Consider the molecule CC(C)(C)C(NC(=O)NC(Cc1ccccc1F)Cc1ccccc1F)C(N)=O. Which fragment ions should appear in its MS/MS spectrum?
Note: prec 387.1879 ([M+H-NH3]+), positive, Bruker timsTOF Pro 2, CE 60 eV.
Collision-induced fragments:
s over 30% | 86.0966
m 5 to 30% | 109.0450
w up to 5% | 137.0179
